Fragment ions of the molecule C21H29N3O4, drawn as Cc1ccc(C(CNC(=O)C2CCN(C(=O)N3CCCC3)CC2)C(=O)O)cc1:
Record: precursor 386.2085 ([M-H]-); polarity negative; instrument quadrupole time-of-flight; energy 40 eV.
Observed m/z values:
large [> 30 %]: 224.1413
medium [5–30 %]: 153.0661,181.1340
small [≤ 5 %]: 80.0505,110.0611,113.0722,206.1303
Ion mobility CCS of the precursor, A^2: 202.4
